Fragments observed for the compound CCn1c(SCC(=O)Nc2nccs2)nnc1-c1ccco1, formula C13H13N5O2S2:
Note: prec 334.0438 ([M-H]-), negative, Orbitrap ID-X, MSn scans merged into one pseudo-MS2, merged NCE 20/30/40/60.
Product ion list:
57.9755 | 44%; 99.0017 | 11%; 162.0671 | 9%; 165.0000 | 5%; 166.0078 | 23%; 194.0390 | 100%; 260.0604 | 7%; 334.0426 | 15%
